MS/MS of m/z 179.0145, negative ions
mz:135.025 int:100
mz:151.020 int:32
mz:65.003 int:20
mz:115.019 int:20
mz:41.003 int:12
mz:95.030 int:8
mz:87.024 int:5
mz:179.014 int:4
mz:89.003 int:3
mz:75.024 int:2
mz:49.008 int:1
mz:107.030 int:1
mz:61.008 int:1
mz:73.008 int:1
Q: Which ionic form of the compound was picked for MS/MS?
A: [M-H]-
Q: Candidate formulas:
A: C4H6ClFN4O (+2.0 ppm), C9H5FO3 (-2.8 ppm), C12H4O2 (+3.6 ppm); 6 CHNOPSFCl formulas within 5 ppm
Q: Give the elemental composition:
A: C9H5FO3
Q: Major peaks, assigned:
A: 151.020 C8H4FO2-, 135.025 C8H4FO-, 115.019 C8H3O-, 87.024 C7H3-
Q: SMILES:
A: O=C(O)c1coc2ccc(F)cc12
Q: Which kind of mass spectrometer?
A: Orbitrap ID-X, MSn scans merged into one pseudo-MS2
Q: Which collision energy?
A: merged NCE 15/20/30/40/60
